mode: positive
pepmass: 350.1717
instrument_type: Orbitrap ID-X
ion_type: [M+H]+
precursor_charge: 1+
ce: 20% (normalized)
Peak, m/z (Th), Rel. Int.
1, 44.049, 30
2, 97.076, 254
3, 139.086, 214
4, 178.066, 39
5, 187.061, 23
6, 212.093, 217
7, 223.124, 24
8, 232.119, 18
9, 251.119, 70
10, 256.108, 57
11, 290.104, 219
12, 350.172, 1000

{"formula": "C18H19N7O", "smiles": "O=C1CC2(CN(c3ncnc4c3cnn4-c3ccccc3)C2)NCCN1"}
